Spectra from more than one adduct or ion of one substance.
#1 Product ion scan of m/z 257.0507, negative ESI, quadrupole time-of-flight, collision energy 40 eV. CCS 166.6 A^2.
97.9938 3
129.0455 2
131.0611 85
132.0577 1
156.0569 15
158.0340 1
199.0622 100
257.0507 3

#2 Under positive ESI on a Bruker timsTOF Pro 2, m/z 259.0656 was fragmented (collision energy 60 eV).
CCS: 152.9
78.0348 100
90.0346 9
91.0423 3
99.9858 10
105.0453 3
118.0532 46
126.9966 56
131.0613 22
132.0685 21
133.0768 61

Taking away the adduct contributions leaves 258.0580 from 257.0507 as [M-H]-, 258.0583 from 259.0656 as [M+H]+.
formula: C12H10N4OS
fragments: from the [M-H]- precursor, 156.0569 C9H6N3-; 131.0611 C8H7N2-; 97.9938 C3H2N2S-
smiles: Cc1nc2ccccn2c1C(=O)Nc1nccs1
